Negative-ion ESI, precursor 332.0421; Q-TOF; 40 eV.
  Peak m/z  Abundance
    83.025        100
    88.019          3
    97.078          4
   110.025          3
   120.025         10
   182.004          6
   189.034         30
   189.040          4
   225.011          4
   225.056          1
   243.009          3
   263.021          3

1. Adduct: [M-H]-
2. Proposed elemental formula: C13H11ClF3N3O2
3. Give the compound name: N-[(4-chloro-3-fluorophenyl)(5-methyl-1,2,4-oxadiazol-3-yl)methyl]-2,2-difluoropropanamide
4. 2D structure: Cc1nc(C(NC(=O)C(C)(F)F)c2ccc(Cl)c(F)c2)no1
